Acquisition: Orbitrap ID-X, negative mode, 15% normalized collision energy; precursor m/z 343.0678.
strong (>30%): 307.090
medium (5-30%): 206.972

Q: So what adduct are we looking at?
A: [M+Cl]-
Q: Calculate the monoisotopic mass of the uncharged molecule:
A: 308.0983
Q: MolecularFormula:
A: C18H16N2OS
Q: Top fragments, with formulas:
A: 307.090 C18H15N2OS-
Q: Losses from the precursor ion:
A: ClH (hydrogen chloride) to 307.090
Q: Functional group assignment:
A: aniline nitrogen; benzene ring; furan
Q: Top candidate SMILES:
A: S=C(NCc1ccco1)Nc1ccc(-c2ccccc2)cc1
